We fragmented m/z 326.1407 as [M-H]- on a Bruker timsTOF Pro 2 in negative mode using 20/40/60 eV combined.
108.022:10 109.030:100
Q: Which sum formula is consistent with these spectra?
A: C19H21NO4
Q: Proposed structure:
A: c12ccccc1OC(CN(C)C(=O)c1ccc(CC)cc1O)CO2
Q: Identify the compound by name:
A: N-[(2,3-dihydro-1,4-benzodioxin-2-yl)methyl]-4-ethyl-2-hydroxy-N-methylbenzamide
